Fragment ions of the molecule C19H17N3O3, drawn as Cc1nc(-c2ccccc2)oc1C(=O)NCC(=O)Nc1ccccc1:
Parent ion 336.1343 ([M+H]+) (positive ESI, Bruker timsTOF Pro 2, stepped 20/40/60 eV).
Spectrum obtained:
**high, above 30% of base peak** 104.050 [C7H6N+],105.034 [C7H5O+],186.055 [C11H8NO2+],215.082 [C12H11N2O2+],336.135 [C19H18N3O3+]
**mid, 5-30%** 77.039 [C6H5+],91.055,103.055,130.066 [C9H8N+],158.060 [C10H8NO+],160.076 [C10H10NO+],243.077 [C13H11N2O3+]
Ion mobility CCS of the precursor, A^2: 190.7
